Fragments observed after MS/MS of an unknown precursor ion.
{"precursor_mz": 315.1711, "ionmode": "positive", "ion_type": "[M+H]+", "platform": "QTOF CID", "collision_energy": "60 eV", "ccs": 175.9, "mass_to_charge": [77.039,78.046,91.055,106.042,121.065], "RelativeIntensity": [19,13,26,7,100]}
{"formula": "C18H22N2O3", "smiles": "COc1ccc(CNC(=O)N(C)Cc2cccc(OC)c2)cc1"}
